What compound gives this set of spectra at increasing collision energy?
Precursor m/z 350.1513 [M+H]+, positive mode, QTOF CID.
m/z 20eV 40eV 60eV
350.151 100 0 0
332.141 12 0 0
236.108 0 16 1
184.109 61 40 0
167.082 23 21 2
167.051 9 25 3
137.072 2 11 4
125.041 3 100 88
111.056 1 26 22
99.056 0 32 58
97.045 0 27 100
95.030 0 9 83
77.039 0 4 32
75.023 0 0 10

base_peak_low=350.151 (C17H21FN3O4+); base_peak_high=97.045 (C6H6F+)
Dominant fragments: 332.141 C17H19FN3O3+; 236.108 C13H15FNO2+; 167.051 C9H8FO2+; 125.041 C7H6FO+; 99.056 C4H7N2O+; 97.045 C6H6F+; 95.030 C6H4F+; 75.023 C6H3+
Neutral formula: C17H20FN3O4
Suggested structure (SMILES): Cn1cc(OC2COCC2NC(=O)CCOc2ccccc2F)cn1
